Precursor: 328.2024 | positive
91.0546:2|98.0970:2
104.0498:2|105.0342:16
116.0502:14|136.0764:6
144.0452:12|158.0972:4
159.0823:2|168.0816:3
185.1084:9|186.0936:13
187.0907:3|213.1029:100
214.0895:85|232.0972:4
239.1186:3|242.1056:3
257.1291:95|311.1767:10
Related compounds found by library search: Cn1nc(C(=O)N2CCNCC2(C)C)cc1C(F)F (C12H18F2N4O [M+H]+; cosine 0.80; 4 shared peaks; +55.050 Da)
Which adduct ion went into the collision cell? [M+H]+
What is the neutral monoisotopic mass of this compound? 327.1947
Formula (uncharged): C19H25N3O2
What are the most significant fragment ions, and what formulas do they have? 311.1767 C19H23N2O2+, 257.1291 C15H17N2O2+, 213.1029 C13H13N2O+, 186.0936 C12H12NO+, 185.1084 C12H13N2+, 158.0972 C11H12N+, 144.0452 C9H6NO+, 116.0502 C8H6N+
Any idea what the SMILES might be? CC(C)c1oc(-c2ccccc2)nc1C(=O)N1CCNC(C)(C)C1
Instrument: Bruker timsTOF Pro 2
Collision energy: 40 eV
Collision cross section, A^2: 187.9
